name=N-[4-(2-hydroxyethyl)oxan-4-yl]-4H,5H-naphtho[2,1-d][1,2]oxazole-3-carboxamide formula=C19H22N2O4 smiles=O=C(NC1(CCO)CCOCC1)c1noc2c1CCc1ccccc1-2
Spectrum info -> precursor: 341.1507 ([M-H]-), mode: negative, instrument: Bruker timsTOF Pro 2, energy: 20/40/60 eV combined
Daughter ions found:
m/z;intensity;Ion
128.0526;9;C9H6N-
152.0517;14;C11H6N-
170.0606;100;C11H8NO-
171.0573;8;C10H7N2O-
284.1291;12;C17H18NO3-
